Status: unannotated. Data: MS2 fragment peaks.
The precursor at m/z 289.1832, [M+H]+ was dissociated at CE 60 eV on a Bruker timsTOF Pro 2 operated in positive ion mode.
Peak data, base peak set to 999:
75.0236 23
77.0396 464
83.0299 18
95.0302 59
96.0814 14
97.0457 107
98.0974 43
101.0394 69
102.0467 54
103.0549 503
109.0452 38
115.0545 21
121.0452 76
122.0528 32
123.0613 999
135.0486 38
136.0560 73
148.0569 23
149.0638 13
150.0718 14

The [M+H]+ assignment implies a neutral mass of 289.1832 - 1.0073 = 288.1759 Da.
8 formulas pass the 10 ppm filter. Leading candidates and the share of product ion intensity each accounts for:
C13H22F2N4O -0.8 ppm, 71%
C16H21FN4 +3.1 ppm, 100%
C15H25FO4 +7.8 ppm, 22%
C13H25FN4S -8.6 ppm, 68%
Formula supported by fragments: C16H21FN4, +3.1 ppm, RDBE 8.
Top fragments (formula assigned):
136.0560 C8H7FN+, loss of C8H15N3
123.0613 C8H8F+, loss of C8H14N4
121.0452 C8H6F+, loss of C8H16N4
103.0549 C8H7+, loss of C8H15FN4
101.0394 C8H5+, loss of C8H17FN4
97.0457 C6H6F+, loss of C10H16N4
77.0396 C6H5+, loss of C10H17FN4; phenyl
Fragment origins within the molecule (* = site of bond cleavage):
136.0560 *N(*)Cc1cc(F)ccc1C
123.0613 *Cc1cc(F)ccc1C
121.0452 *Cc1cc(F)ccc1C
103.0549 *Cc1cc(*)ccc1C
So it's Cc1ccc(F)cc1CN1CCCC(Cn2ccnn2)C1, which fits C16H21FN4.
